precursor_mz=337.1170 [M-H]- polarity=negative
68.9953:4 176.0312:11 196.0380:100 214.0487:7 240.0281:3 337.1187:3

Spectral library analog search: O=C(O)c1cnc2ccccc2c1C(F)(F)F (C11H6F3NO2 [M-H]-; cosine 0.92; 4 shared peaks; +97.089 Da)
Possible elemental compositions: C17H17F3N2O2 (+0.2 ppm), C13H23ClN2O6 (-0.6 ppm), C12H23FN4O2S2 (-1.1 ppm), C11H23Cl2F3N4 (-2.7 ppm), C20H16F2N2O (+3.6 ppm); 35 CHNOPSFCl formulas within 5 ppm
What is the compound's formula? C17H17F3N2O2
Peak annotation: 196.0380 C10H5F3N-, 176.0312 C10H4F2N-, 68.9953 CF3-
Structure, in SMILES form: O=C(NCC1CCCOC1)c1cnc2ccccc2c1C(F)(F)F
Which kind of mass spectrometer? Orbitrap ID-X
Energy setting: merged NCE 20/30/60
